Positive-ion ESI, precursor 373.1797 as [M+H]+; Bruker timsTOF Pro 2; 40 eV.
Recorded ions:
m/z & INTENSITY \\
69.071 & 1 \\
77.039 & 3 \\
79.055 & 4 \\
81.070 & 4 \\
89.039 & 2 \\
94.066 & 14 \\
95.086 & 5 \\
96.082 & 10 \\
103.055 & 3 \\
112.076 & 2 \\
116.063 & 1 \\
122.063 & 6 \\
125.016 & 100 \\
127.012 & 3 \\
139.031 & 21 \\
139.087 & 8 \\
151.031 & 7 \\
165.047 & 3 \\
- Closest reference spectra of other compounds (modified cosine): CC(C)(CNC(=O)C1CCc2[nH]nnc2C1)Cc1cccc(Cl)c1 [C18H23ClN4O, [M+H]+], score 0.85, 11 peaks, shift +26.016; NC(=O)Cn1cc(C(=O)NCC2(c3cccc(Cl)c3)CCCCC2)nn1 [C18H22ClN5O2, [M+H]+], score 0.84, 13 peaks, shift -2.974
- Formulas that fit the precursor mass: C20H25ClN4O (+2.0 ppm), C22H25FO4 (-3.4 ppm), C11H29N6O4PS (+4.2 ppm), C15H22F6N4 (-6.6 ppm); 79 CHNOPSFCl formulas within 10 ppm
- Best-fit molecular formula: C20H25ClN4O
- State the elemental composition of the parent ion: C20H26ClN4O+
- Report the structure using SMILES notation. O=C(NC(c1cccc(Cl)c1)C1CCCCC1)C1CCc2[nH]nnc2C1
